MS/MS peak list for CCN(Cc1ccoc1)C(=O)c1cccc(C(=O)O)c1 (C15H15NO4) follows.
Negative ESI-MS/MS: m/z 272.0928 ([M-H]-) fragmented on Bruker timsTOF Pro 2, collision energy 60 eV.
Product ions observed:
strong (above 30% of base peak)	77.040 [C6H5-],101.039
medium (5-30%)	143.049 [C10H7O-],153.036
weak (below 5%)	102.034,148.072,148.077 [C9H10NO-]
Ion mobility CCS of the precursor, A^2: 166.7
